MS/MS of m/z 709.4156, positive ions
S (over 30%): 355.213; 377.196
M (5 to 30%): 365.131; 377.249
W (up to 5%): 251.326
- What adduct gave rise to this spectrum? [2M+H]+
- From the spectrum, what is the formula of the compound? C20H26N4O2
- Which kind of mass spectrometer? Bruker timsTOF Pro 2
- CE: 20 eV
- Collision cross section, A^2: 262.5
